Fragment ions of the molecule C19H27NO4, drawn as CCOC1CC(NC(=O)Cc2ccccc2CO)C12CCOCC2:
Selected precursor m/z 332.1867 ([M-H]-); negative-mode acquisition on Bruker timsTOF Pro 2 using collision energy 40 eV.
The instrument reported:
91.056	999
108.082	37
119.050	276
121.066	181
147.045	45
